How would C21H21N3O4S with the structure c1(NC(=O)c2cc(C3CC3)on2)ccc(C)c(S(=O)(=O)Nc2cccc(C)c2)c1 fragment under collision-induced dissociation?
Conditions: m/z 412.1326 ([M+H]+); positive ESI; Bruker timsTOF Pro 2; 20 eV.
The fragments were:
412.1335 [24]
348.1703 [17]
330.1602 [4]
269.1013 [2]
241.0974 [6]
239.1188 [3]
170.0278 [9]
122.0605 [21]
107.0733 [100]
106.0657 [7]
Collision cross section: 206.7
